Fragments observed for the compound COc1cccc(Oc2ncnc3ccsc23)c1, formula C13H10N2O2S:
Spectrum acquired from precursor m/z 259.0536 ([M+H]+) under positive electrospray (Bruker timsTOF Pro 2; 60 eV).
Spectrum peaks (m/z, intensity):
- (70.9963, 38)
- (77.0403, 74)
- (92.0268, 90) (C6H4O+)
- (98.0072, 100)
- (126.0019, 87)
- (135.9863, 14) (C6H2NOS+)
- (153.0126, 42) (C6H5N2OS+)
- (187.0331, 26)
Ion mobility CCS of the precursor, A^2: 158.3
